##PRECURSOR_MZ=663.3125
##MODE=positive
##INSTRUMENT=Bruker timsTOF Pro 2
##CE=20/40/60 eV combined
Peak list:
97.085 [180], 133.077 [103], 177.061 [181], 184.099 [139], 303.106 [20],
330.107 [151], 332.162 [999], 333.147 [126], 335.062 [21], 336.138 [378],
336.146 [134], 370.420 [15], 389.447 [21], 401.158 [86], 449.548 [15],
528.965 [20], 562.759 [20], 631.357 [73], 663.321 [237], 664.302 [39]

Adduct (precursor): [2M+H]+
What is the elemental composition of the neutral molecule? C17H21N3O4
Label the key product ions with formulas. 332.162 C17H22N3O4+; 184.099 C9H14NO3+; 133.077 C8H9N2+
Annotated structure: C12(CCN(C(=O)C3OCC(=O)N(C)C3c3cccnc3)C1)COC2
Name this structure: rac-(5R,6S)-4-methyl-6-{2-oxa-6-azaspiro[3.4]octane-6-carbonyl}-5-(pyridin-3-yl)morpholin-3-one
